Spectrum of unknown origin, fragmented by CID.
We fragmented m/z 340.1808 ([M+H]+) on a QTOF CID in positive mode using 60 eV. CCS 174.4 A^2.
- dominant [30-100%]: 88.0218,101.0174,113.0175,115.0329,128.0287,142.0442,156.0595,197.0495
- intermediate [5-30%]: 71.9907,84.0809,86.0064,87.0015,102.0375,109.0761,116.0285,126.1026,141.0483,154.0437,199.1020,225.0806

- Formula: C15H25N5O2S
- Predicted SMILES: CCOC1CC(NC(=O)N2CCCN(c3nc(C)ns3)CC2)C1
